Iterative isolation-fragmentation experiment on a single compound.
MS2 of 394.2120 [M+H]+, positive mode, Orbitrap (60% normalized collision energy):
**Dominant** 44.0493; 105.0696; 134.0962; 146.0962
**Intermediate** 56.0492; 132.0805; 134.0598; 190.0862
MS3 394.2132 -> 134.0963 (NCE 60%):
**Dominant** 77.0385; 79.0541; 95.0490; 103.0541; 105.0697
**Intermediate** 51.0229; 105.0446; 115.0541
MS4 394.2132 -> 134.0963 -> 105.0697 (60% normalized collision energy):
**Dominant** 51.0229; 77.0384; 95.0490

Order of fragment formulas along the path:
C23H28N3O3+ -(C14H16N2O3)-> C9H12N+ -(CH3N)-> C8H9+
{"formula": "C23H27N3O3", "smiles": "c1ccc(CC2C(=O)NCCCN2CCC(=O)N2CCOc3ccccc32)cc1"}
